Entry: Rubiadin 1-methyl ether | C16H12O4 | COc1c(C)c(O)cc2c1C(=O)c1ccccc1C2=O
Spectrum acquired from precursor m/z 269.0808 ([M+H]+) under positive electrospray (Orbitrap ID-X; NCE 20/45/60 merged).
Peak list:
{152.062, 6}; {180.057, 8}; {197.060, 8}; {208.052, 6}
{226.062, 11}; {253.050, 6}; {254.057, 62}; {269.081, 100}
